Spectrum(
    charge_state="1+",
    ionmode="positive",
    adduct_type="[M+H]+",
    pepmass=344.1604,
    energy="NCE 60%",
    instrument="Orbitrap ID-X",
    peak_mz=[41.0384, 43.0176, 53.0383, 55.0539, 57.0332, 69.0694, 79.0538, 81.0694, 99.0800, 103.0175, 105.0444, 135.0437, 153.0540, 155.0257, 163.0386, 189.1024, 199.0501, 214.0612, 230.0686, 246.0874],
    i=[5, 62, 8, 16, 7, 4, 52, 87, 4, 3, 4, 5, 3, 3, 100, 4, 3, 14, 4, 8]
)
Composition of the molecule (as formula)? C18H21N3O4
SMILES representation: COC(=O)c1ccc(C(=O)Nc2cnn(CC3CCCCO3)c2)cc1
